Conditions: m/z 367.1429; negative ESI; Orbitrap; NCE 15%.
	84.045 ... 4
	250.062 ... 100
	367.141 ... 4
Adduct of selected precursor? [M-H]-. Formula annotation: C18H25ClN2O4. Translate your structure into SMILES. COC(=O)CCCNC(=O)C(CC(C)C)NC(=O)c1ccc(Cl)cc1.
